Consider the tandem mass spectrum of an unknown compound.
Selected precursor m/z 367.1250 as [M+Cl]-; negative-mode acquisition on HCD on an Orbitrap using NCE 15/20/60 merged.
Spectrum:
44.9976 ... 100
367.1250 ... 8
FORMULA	C18H24N2O2S
GROUPS	alcohol, urea, benzene ring, thiophene
SMILES	CC(O)(CNC(=O)NCCCc1ccccc1)Cc1ccsc1
